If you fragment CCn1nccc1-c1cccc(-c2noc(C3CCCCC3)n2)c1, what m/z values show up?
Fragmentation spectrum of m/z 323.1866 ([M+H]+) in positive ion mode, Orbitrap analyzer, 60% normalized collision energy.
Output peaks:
	55.054 [100] C4H7+
	83.085 [63] C6H11+
	213.114 [29] C12H13N4+
	214.098 [18]
	185.082 [17] C10H9N4+
	198.103 [15]
	186.066 [6]
	170.071 [5]
